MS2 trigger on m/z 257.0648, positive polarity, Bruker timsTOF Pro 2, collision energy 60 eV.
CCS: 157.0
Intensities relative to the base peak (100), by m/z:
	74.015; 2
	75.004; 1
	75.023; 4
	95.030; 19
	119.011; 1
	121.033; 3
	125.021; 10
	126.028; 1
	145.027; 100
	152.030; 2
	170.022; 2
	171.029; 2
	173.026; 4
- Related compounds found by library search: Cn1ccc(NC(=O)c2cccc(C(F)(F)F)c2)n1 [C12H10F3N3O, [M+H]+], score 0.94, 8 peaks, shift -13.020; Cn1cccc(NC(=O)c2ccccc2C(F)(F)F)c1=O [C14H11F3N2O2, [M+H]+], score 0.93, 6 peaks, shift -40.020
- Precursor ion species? [M+H]+
- If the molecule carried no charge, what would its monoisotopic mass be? 256.0572
- Molecular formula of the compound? C10H7F3N4O
- Product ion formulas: 145.027 C7H4F3+, 75.023 C6H3+
- Give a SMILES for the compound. n1nc[nH]c1NC(=O)c1cccc(C(F)(F)F)c1
